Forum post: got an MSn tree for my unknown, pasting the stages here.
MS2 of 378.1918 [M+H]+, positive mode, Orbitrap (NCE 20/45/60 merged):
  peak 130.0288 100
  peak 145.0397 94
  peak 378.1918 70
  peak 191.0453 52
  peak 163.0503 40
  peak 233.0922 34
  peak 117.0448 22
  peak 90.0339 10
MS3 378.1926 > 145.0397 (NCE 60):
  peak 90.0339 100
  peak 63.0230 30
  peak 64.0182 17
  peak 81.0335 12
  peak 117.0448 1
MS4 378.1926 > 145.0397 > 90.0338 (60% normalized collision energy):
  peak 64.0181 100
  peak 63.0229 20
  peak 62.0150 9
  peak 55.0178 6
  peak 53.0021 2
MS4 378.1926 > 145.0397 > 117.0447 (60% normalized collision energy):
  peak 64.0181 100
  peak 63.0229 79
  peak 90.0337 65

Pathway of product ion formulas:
C21H24N5O2+ -(C13H19N3O)-> C8H5N2O+ -(C2HNO)-> C6H4N+
C21H24N5O2+ -(C13H19N3O)-> C8H5N2O+ -(CO)-> C7H5N2+
Question: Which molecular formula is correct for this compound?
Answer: C21H23N5O2
Question: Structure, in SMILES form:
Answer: CC(C)n1nc(C(=O)N2CCN(c3ccccn3)CC2)c2ccccc2c1=O
